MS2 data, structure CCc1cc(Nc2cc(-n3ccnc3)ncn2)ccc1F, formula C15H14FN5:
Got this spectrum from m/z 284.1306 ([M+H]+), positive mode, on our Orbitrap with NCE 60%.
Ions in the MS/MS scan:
189.0822 100
69.0446 18
103.0541 17
162.0712 17
109.0447 15
124.0681 9
95.0490 3
151.0665 3
174.0589 2
